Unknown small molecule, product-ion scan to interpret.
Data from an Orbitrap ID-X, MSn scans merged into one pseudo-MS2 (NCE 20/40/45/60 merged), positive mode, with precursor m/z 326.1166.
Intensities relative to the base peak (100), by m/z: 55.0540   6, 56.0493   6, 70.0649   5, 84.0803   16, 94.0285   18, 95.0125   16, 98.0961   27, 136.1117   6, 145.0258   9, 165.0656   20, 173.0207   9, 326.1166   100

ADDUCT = [M+H]+
NEUTRAL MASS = 325.1096
PRECURSOR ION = C14H20N3O4S+
FORMULA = C14H19N3O4S
GROUPS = sulfonamide; piperidine; furan
SMILES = O=S(=O)(c1ccc(-c2nnc(CC)o2)o1)N1CCCC(C)C1
NAME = 1-{[5-(5-ETHYL-1,3,4-OXADIAZOL-2-YL)FURAN-2-YL]SULFONYL}-3-METHYLPIPERIDINE
